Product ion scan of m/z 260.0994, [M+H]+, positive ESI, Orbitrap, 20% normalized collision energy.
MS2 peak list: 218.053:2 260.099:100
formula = C14H11F2N3
smiles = N#Cc1cnc2c(F)cc(F)cc2c1N1CCCC1
